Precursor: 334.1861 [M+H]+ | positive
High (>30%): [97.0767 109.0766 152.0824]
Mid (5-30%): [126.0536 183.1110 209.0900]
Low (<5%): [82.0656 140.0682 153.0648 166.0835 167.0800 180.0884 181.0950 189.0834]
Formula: C14H22F3N5O
Groups: tertiary amine; urea; piperazine; pyrazole; trifluoromethyl
Smiles: Cc1n[nH]c(C)c1CNC(=O)N1CCN(CC(F)(F)F)C(C)C1
Instrument: Bruker timsTOF Pro 2
Collision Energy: 40 eV
Ccs: 179.8
